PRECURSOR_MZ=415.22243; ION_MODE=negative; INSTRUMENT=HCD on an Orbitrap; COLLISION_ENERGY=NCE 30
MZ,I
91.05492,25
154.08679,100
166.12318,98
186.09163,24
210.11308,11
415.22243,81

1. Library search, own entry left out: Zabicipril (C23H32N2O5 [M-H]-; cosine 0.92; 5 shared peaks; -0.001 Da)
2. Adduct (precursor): [M-H]-
3. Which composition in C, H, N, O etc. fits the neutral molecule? C23H32N2O5
4. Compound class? Amino acids, peptides, and analogues
5. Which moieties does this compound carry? carboxylic acid; ester; amide; secondary amine; benzene ring; pyrrolidine
6. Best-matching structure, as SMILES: C(C)(NC(CCc1ccccc1)C(=O)OCC)C(=O)N1C(C(=O)O)CC2CCCC21
7. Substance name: Ramipril (Altace)
